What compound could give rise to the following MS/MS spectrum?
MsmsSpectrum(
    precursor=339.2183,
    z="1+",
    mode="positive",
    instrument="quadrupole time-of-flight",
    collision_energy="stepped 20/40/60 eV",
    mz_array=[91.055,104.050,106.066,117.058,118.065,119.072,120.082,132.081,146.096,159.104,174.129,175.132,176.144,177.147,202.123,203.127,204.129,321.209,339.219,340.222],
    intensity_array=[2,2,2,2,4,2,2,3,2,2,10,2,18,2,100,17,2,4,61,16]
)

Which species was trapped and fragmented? [M+H]+
Provide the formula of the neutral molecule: C20H26N4O
Proposed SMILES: Cc1c(C2CC2)n[nH]c1NC(=O)c1ccc(N2CCCCCC2)cc1
